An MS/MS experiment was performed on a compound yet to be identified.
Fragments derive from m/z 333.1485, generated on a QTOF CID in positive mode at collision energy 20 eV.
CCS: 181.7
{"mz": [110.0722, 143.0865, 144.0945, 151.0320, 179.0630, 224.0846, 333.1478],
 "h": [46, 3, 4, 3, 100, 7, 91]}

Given [M+H]+, one obtains M = 333.1485 - 1.0073 = 332.1412 Da.
Candidates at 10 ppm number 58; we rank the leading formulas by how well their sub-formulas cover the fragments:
C12H18F2N6O3 +1.1 ppm, 100%
C15H20N6OS -2.1 ppm, 100%
C17H21ClN4O +2.5 ppm, 100%
C16H21N4O2P +3.0 ppm, 100%
Fragment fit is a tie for C17H21ClN4O and C12H18F2N6O3. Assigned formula C17H21ClN4O (+2.5 ppm, RDBE 9).
Formulas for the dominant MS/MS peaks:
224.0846 C12H15ClNO+, loss of C5H7N3
179.0630 C11H12Cl+, loss of C6H10N4O
144.0945 C11H12+, loss of C6H10ClN4O
110.0722 C5H8N3+, loss of C12H14ClNO
For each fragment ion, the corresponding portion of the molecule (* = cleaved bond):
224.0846 *NC(=O)C1(c2cccc(Cl)c2)CC(C)C1
179.0630 *C1(c2cccc(Cl)c2)CC(C)C1
144.0945 *c1cccc(C2(*)CC(C)C2)c1
110.0722 *C(C)c1nnc(C)[nH]1
The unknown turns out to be 1-(3-chlorophenyl)-3-methyl-N-[1-(5-methyl-4H-1,2,4-triazol-3-yl)ethyl]cyclobutane-1-carboxamide; its formula is C17H21ClN4O and its SMILES is Cc1nnc(C(C)NC(=O)C2(c3cccc(Cl)c3)CC(C)C2)[nH]1.
Stereoisomers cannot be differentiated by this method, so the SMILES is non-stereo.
